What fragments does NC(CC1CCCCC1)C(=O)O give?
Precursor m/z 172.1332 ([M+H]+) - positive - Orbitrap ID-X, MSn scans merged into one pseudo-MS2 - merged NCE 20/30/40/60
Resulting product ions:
44.049 Th, 99
55.054 Th, 440
67.054 Th, 46
83.085 Th, 197
109.101 Th, 46
126.128 Th, 999
172.133 Th, 101
